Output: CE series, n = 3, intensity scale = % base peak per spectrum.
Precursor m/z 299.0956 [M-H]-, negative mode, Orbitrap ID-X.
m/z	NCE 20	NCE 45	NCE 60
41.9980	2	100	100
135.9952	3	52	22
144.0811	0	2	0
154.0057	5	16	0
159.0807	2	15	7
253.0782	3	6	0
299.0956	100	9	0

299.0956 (C17H16ClN2O-) rules the low-energy spectrum, and 41.9980 (CNO-) rules the high-energy one.
Exercise: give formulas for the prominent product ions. 154.0057 C7H5ClNO-; 135.9952 C7H3ClN-; 41.9980 CNO-. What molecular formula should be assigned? C17H17ClN2O. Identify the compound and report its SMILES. Cc1cc(C)c(C=NNC(=O)c2cccc(Cl)c2)c(C)c1.
